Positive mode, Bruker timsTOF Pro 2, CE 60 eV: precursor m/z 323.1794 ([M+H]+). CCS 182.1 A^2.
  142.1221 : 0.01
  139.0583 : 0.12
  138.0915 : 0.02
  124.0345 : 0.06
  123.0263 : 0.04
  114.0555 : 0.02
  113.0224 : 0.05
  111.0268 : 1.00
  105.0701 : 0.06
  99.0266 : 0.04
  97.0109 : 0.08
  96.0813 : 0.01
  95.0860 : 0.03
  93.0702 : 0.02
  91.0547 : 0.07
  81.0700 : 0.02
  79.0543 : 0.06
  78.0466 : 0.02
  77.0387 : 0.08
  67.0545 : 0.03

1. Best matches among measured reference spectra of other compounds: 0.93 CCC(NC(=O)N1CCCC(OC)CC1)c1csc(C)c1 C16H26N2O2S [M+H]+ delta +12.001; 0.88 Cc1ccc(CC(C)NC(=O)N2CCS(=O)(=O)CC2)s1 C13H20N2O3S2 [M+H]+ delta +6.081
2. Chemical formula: C17H26N2O2S
3. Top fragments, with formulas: 139.0583 C8H11S+, 124.0345 C7H8S+, 111.0268 C6H7S+, 105.0701 C8H9+, 97.0109 C5H5S+, 91.0547 C7H7+, 79.0543 C6H7+, 77.0387 C6H5+
4. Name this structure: N-[1-(5-methylthiophen-3-yl)propyl]-7-oxa-2-azaspiro[4.5]decane-2-carboxamide
5. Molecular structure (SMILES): N1(C(=O)NC(CC)c2csc(C)c2)CCC2(CCCOC2)C1
